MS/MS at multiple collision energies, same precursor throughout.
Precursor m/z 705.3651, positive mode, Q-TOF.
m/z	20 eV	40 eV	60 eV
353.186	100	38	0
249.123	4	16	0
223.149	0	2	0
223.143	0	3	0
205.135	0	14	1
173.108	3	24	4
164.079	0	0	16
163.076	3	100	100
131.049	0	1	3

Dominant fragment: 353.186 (C21H25N2O3+) at low energy, 163.076 (C10H11O2+) at high energy.
ADDUCT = [2M+H]+
FORMULA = C21H24N2O3
SMILES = COc1c(C)cc(C(=O)N2CCNC(=O)CC2c2ccccc2)cc1C
NAME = 1-(4-methoxy-3,5-dimethylbenzoyl)-7-phenyl-1,4-diazepan-5-one
